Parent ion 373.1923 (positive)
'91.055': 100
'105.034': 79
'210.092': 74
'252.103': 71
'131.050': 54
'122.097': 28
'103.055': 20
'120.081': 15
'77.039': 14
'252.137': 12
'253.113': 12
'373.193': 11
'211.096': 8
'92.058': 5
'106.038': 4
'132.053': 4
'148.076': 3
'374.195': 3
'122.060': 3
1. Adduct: [M+H]+
2. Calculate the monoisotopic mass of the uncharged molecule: 372.1838
3. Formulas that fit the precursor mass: C24H24N2O2 (+3.3 ppm), C11H26F2N8O2S (-4.6 ppm), C13H26F2N4O6 (+8.0 ppm), C11H29N6O6P (-9.7 ppm); 70 CHNOPSFCl formulas within 10 ppm
4. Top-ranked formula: C24H24N2O2
5. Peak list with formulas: 252.103 C16H14NO2+, 210.092 C14H12NO+, 131.050 C9H7O+, 122.097 C8H12N+, 120.081 C8H10N+, 105.034 C7H5O+, 103.055 C8H7+, 91.055 C7H7+
6. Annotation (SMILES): c1cccc(C(=O)NC(CC(=O)N(C)Cc2ccccc2)c2ccccc2)c1
7. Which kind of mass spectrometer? Bruker timsTOF Pro 2
8. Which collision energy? 20/40/60 eV combined
9. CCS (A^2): 193.0
